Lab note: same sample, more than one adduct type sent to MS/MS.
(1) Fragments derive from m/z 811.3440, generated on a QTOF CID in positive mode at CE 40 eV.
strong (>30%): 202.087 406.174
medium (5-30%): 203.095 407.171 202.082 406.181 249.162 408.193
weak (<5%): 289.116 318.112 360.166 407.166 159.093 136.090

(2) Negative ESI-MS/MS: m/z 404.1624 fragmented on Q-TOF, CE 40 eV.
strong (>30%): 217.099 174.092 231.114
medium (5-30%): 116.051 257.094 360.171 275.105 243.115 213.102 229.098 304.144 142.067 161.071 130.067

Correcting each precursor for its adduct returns 405.1684 from 811.3440 as [2M+H]+; 405.1697 from 404.1624 as [M-H]-.
Q: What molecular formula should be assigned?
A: C23H23N3O4
Q: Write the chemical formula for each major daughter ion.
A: from the [M-H]- precursor, 257.094 C14H13N2O3-; 231.114 C13H15N2O2-; 217.099 C12H13N2O2-; 174.092 C11H12NO-; 116.051 C8H6N-
Q: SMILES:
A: O=C(NC(Cc1c[nH]c2ccccc12)C(=O)O)c1ccc(N2CCCCC2=O)cc1
Q: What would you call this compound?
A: (2S)-3-(1H-indol-3-yl)-2-{[4-(2-oxopiperidin-1-yl)phenyl]formamido}propanoic acid
